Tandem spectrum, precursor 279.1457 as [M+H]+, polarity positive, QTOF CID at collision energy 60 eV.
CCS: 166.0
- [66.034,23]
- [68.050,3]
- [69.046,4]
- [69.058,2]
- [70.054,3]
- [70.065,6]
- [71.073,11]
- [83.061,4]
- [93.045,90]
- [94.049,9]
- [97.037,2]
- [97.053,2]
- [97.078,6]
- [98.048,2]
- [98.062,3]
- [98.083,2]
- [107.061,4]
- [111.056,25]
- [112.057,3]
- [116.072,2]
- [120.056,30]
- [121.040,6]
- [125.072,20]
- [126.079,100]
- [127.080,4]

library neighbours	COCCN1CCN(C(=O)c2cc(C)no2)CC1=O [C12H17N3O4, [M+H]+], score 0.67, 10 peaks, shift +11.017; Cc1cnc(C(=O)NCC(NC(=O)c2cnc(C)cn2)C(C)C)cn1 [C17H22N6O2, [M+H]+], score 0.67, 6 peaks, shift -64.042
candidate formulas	C13H18N4O3 (+1.9 ppm), C8H19ClN8O (+5.0 ppm), C8H18F4N4O2 (+6.6 ppm), C13H21ClF2N2 (+8.2 ppm); 12 CHNOPSFCl formulas within 10 ppm
formula	C13H18N4O3
fragments	126.079 C6H10N2O+; 120.056 C6H6N3+; 111.056 C5H7N2O+; 93.045 C5H5N2+; 66.034 C4H4N+
smiles	COCCN1CCN(C(=O)c2cnc(C)cn2)CC1=O
name	1-(2-methoxyethyl)-4-(5-methylpyrazine-2-carbonyl)piperazin-2-one
